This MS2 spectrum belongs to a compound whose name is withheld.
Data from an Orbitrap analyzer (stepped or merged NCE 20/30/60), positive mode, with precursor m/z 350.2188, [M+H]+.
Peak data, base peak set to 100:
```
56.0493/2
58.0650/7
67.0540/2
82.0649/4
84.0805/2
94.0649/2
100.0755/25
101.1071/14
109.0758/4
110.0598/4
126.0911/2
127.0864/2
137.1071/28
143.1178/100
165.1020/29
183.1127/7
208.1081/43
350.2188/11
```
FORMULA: C17H27N5O3
GROUPS: amide; urea
SMILES: CCc1n[nH]c(=O)c(CNC(=O)N2CCCN(C(C)=O)CC2)c1CC
